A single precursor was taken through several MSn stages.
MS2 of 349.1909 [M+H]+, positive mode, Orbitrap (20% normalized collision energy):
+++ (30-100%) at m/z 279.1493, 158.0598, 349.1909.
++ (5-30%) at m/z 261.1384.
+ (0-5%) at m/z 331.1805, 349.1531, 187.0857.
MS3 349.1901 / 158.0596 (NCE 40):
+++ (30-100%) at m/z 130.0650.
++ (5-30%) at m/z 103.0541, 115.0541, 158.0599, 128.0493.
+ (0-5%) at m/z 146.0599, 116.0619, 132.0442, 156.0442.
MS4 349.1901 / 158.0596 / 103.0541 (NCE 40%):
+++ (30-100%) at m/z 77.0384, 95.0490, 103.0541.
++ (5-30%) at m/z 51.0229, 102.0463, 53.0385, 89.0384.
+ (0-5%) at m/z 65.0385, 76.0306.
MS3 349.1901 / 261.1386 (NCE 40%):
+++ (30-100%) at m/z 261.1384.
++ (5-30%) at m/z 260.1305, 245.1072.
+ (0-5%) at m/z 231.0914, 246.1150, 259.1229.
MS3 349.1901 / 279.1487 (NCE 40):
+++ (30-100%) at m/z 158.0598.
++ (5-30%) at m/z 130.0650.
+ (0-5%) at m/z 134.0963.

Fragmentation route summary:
C22H25N2O2+, minus C12H17NO gives C10H8NO+, minus C2HNO gives C8H7+
C22H25N2O2+, minus C4H8O2 gives C18H17N2+
C22H25N2O2+, minus C4H6O gives C18H19N2O+
Top-ranked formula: C22H24N2O2. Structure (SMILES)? CCCC(=O)N(Cc1cc2ccccc2[nH]c1=O)c1ccc(C)c(C)c1.
